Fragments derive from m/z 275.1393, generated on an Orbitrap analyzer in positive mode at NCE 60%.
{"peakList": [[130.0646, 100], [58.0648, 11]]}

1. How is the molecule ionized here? [M+H]+
2. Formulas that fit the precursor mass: C15H18N2O3 (+1.0 ppm), C8H18N8OS (-1.5 ppm), C13H20F2N2S (+1.8 ppm), C12H22ClF3O (+3.3 ppm), C10H19ClN6O (+4.1 ppm); 10 CHNOPSFCl formulas within 5 ppm
3. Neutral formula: C15H18N2O3
4. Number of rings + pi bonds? 8
5. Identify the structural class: Organic acids and derivatives > Carboxylic acids and derivatives > Amino acids, peptides, and analogues
6. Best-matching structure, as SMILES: CCC(NC(=O)CCc1c[nH]c2ccccc12)C(=O)O
